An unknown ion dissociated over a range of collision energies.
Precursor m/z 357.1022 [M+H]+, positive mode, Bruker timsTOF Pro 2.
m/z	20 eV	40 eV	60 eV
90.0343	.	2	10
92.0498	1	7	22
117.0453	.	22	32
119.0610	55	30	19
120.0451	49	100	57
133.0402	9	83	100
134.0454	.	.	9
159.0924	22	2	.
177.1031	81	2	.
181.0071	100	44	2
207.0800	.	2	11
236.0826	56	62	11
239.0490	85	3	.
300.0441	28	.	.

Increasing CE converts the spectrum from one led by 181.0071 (C7H5N2O2S+) to one led by 133.0402 (C7H5N2O+).
Fragments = 300.0441 C14H10N3O3S+; 239.0490 C10H11N2O3S+; 181.0071 C7H5N2O2S+; 177.1031 C10H13N2O+; 159.0924 C10H11N2+; 133.0402 C7H5N2O+; 120.0451 C7H6NO+; 119.0610 C7H7N2+
Formula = C17H16N4O3S
Smiles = C=CCNC(=O)c1ccccc1NS(=O)(=O)c1c[nH]c2ncccc12
